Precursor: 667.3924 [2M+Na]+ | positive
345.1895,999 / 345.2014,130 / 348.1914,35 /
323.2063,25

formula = C16H26N4O3
precursor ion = C32H52N8NaO6+
smiles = N(C(=O)NCC1(CCO)CCOC1)c1cnc(C(C)(C)C)nc1
instrument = Bruker timsTOF Pro 2
collision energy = 40 eV
ccs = 255.7
